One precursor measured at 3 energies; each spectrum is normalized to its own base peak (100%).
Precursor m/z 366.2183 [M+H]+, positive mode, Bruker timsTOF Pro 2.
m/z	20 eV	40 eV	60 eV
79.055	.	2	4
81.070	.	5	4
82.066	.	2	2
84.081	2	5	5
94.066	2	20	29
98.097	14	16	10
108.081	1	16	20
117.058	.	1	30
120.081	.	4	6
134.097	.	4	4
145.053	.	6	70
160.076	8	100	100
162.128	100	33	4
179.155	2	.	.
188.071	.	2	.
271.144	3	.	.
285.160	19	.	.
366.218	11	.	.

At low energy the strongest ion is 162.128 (C11H16N+), but at high energy 160.076 (C10H10NO+) outgrows it.
FRAGMENTS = 285.160 C17H21N2O2+; 162.128 C11H16N+; 160.076 C10H10NO+; 145.053 C9H7NO+; 117.058 C8H7N+; 108.081 C7H10N+; 98.097 C6H12N+; 94.066 C6H8N+
FORMULA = C22H27N3O2
SMILES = COc1ccc2[nH]cc(CC(=O)N3CCCCCC3c3cccn3C)c2c1
